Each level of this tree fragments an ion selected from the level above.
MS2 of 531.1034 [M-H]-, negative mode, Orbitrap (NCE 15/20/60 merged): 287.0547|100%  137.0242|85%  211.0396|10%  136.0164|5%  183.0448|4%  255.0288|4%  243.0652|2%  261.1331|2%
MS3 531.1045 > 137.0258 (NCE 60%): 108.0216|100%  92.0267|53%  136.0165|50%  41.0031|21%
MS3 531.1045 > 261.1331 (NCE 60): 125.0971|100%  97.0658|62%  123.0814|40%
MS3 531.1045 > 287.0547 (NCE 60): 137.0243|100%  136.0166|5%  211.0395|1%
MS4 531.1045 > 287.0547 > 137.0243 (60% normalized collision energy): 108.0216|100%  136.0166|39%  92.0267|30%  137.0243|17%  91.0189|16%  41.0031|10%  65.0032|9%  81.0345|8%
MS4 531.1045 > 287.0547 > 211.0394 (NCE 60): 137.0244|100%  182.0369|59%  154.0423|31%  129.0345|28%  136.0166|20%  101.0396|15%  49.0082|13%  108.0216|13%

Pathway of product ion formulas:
C27H19N2O10- -(C12H8N2O4)-> C15H11O6- -(C8H6O3)-> C7H5O3-
C27H19N2O10- -(C12H8N2O4)-> C15H11O6- -(C2H4O3)-> C13H7O3-
1. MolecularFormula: C27H20N2O10
2. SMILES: COc1ccc(C(=O)OC2C=COC=C3C=C4C(=O)N(C)C(=O)C(=O)N4C32)cc1Oc1cc(C=O)ccc1O
3. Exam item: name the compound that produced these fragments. Dethiosecoemestrin
